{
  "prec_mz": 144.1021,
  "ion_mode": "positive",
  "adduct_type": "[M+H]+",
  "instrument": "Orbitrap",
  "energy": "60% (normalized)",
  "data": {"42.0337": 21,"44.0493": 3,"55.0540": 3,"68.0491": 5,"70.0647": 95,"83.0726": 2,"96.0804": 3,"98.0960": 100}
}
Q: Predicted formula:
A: C7H13NO2
Q: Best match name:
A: 1-Methylpiperidine-2-carboxylic acid
Q: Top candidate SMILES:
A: CN1CCCCC1C(=O)O
Q: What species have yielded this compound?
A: Erythrochiton brasiliensis
